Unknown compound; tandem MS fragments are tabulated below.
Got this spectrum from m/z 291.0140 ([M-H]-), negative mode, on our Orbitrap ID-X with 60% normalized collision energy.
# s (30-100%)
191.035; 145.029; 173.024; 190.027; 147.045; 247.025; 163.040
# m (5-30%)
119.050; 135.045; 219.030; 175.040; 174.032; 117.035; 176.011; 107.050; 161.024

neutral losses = CO2 (carbon dioxide) to 247.025
formula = C13H8O8
smiles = O=C1CC(C(=O)O)c2c1oc(=O)c1cc(O)c(O)c(O)c21
name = (1S)-7,8,9-trihydroxy-3,5-dioxo-1,2-dihydrocyclopenta[c]isochromene-1-carboxylic acid
